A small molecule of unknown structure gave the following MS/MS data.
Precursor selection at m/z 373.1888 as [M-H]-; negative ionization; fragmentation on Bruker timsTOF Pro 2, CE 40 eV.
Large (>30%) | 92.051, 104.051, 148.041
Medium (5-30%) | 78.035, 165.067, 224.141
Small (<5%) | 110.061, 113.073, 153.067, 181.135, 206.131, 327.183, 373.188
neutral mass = 374.1954
precursor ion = C19H25N4O4-
fragments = 148.041 C8H6NO2-; 104.051 C7H6N-; 92.051 C6H6N-
formula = C19H26N4O4
rdbe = 9
groups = carboxylic acid; amide; urea; pyridine; piperidine; pyrrolidine
smiles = O=C(NC(Cc1ccncc1)C(=O)O)C1CCN(C(=O)N2CCCC2)CC1
